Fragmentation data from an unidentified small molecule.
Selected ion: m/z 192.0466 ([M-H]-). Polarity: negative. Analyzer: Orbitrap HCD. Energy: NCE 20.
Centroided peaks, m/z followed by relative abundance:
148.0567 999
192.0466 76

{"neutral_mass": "193.0539", "precursor_ion": "C10H7FNO2-", "fragments": "148.0567 C9H7FN-", "neutral_losses": "CO2 (carbon dioxide) to 148.0567", "formula": "C10H8FNO2", "rdbe": "7", "groups": "carboxylic acid; benzene ring; indole; aryl fluoride", "smiles": "Cc1cc(F)cc2[nH]c(C(=O)O)cc12"}
